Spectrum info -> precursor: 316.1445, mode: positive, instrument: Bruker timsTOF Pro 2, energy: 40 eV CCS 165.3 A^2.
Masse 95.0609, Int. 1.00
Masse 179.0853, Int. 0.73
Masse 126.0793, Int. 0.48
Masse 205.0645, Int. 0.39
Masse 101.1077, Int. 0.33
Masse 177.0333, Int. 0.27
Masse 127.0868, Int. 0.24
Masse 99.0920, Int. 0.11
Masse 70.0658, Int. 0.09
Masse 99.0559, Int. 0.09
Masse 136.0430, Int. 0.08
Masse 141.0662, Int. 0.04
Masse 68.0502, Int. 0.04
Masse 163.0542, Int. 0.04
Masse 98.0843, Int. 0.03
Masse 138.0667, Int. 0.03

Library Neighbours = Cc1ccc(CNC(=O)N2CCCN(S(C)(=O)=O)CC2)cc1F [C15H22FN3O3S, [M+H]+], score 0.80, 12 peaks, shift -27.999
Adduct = [M+H]+
Neutral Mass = 315.1365
Formula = C12H21N5O3S
Groups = sulfonamide; urea; pyrazole
Smiles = CC(NC(=O)N1CCCN(S(C)(=O)=O)CC1)c1cn[nH]c1
Name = 4-methanesulfonyl-N-[1-(1H-pyrazol-4-yl)ethyl]-1,4-diazepane-1-carboxamide
